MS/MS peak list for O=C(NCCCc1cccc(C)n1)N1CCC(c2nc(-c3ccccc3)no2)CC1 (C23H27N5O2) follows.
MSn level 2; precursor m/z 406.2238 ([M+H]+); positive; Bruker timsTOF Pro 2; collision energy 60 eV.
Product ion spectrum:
77.0393:2 = C6H5+
92.0500:3 = C6H6N+
106.0659:13 = C7H8N+
134.0976:100 = C9H12N+
145.0406:7 = C8H5N2O+
177.1033:18 = C10H13N2O+
CCS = 194.9
